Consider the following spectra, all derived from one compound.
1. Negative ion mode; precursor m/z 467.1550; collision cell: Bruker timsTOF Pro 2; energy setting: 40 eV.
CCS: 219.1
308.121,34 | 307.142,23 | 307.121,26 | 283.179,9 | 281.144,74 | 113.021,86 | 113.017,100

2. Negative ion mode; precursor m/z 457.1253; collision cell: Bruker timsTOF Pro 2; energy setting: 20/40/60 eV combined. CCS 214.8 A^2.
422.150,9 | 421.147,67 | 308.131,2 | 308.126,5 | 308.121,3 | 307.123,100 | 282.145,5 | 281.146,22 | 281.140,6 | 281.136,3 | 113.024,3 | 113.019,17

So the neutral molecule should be 422.1568 from 467.1550 as [M+HCOO]-, 422.1559 from 457.1253 as [M+Cl]-.
Chemical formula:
C18H26N6O2S2
Determine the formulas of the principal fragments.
from the [M+Cl]- precursor, 421.147 C18H25N6O2S2-; 307.123 C14H19N4O2S-
Which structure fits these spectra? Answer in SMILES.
Cc1csc(NC(=O)NCC2CCCC(CNC(=O)Nc3nc(C)cs3)C2)n1
